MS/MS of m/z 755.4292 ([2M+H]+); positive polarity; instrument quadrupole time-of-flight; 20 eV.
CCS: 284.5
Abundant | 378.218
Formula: C23H27N3O2
Fragments: 378.218 C23H28N3O2+
